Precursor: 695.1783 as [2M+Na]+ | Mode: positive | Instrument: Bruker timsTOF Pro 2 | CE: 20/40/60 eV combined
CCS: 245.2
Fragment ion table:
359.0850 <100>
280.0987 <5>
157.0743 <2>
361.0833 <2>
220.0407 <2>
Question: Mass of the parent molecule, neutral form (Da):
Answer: 336.0944
Question: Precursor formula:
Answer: C32H34F2N4NaO6S2+
Question: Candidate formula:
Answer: C16H17FN2O3S
Question: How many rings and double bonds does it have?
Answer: 9
Question: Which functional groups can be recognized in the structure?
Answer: amide, aniline nitrogen, sulfonamide, benzene ring, aryl fluoride
Question: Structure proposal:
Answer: CC(NC(=O)c1ccccc1F)c1ccccc1NS(C)(=O)=O
